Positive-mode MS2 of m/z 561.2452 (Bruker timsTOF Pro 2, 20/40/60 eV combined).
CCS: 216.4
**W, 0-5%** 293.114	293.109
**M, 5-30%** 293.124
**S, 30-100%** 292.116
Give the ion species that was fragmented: [2M+Na]+
What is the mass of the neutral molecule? 269.1277
Identify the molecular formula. C14H15N5O
Formula, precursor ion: C28H30N10NaO2+
Q: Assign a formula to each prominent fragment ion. 292.116 C14H15N5NaO+
Which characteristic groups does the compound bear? amide; nitrile; benzene ring
Assigned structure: n1nc(C)n(C(CC)C(N)=O)c1-c1cccc(C#N)c1
